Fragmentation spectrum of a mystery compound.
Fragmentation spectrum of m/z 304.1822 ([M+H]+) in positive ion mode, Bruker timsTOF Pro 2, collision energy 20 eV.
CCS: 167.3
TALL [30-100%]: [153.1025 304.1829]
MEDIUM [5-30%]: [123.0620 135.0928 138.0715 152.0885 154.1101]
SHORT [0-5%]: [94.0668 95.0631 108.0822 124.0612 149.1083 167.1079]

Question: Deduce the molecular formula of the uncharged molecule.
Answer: C17H22FN3O
Question: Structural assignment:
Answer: CC(NCC1CCOC1c1cnn(C)c1)c1cccc(F)c1
